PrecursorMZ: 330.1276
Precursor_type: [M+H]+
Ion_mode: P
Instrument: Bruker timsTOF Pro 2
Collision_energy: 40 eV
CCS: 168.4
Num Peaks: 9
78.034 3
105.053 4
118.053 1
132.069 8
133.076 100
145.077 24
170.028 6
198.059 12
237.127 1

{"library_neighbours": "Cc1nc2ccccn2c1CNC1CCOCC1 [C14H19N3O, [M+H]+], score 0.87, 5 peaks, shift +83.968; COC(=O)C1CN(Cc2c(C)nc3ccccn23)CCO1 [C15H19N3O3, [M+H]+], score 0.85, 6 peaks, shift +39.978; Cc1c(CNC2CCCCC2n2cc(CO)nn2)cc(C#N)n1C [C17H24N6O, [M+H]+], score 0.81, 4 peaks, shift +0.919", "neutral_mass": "329.1198", "candidate_formulas": "C17H19N3O2S (+1.6 ppm), C12H14F3N7O (-2.6 ppm), C12H19F4N3OS (+5.6 ppm); 52 CHNOPSFCl formulas within 10 ppm", "formula": "C17H19N3O2S", "precursor_ion": "C17H20N3O2S+", "fragments": "198.059 C9H12NO2S+; 145.077 C9H9N2+; 133.076 C8H9N2+", "groups": "sulfone; aniline nitrogen; benzene ring; pyridine; imidazole", "smiles": "CCS(=O)(=O)c1ccc(NCCc2cn3ccccc3n2)cc1"}
